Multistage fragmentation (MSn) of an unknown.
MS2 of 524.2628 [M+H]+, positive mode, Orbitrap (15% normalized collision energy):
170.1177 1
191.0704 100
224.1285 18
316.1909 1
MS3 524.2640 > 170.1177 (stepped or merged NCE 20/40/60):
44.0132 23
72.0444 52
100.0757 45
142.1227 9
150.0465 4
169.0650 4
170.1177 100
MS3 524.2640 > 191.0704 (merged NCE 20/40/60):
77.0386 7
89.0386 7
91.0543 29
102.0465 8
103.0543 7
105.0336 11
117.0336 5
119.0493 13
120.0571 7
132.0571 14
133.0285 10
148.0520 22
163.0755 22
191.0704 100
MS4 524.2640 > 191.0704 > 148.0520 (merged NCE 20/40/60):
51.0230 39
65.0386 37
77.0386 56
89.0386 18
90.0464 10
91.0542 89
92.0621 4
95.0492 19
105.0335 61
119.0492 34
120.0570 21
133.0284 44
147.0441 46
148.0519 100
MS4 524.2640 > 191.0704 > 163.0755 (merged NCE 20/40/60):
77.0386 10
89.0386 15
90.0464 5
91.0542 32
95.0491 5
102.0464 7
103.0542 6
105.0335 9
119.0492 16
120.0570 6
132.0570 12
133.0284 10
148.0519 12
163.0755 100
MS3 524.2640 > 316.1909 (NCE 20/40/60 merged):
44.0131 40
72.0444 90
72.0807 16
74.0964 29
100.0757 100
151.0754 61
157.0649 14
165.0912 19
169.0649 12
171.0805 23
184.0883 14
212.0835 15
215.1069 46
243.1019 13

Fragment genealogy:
C30H38NO7+ -(C21H22O5)-> C9H16NO2+
C30H38NO7+ -(C19H27NO4)-> C11H11O3+ -(C2H3O)-> C9H8O2+
C30H38NO7+ -(C19H27NO4)-> C11H11O3+ -(CO)-> C10H11O2+
C30H38NO7+ -(C11H12O4)-> C19H26NO3+
Question: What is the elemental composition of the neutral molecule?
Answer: C30H37NO7
Question: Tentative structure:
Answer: CCN(CC)C(=O)CC(C)(C(=O)C=Cc1ccc(OC)c(OC)c1)C(=O)C=Cc1ccc(OC)c(OC)c1
Question: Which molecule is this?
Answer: TML-6
